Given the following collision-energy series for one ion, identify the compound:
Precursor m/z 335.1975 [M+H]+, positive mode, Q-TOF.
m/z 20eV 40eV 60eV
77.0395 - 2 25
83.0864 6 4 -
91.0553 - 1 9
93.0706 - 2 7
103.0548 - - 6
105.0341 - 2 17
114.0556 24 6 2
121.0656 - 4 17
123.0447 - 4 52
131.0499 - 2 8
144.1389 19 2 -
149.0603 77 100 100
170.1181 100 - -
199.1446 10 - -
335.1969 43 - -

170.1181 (C9H16NO2+) rules the low-energy spectrum, and 149.0603 (C9H9O2+) rules the high-energy one.
{"fragments": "170.1181 C9H16NO2+, 149.0603 C9H9O2+, 144.1389 C8H18NO+, 123.0447 C7H7O2+, 121.0656 C8H9O+, 114.0556 C5H8NO2+, 105.0341 C7H5O+, 77.0395 C6H5+", "formula": "C18H26N2O4", "smiles": "CC(C)CC1COCCN1C(=O)NCc1ccc2c(c1)OCCO2"}
